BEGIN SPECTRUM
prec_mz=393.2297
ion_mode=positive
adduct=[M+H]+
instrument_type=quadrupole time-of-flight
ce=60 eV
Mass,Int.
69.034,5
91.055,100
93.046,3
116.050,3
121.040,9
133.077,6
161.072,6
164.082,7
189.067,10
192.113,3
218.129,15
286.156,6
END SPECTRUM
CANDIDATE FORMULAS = C16H28N10S (+1.3 ppm), C19H36O6S (-2.1 ppm), C23H28N4O2 (+3.1 ppm), C14H31F3N4O5 (-5.7 ppm), C19H24N10 (+9.9 ppm); 55 CHNOPSFCl formulas within 10 ppm
FORMULA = C23H28N4O2
SMILES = CC1(C)CN(C(=O)c2ccnc(NC(=O)C3CC3)c2)CCN1Cc1ccccc1
NAME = N-[4-(4-benzyl-3,3-dimethylpiperazine-1-carbonyl)pyridin-2-yl]cyclopropanecarboxamide
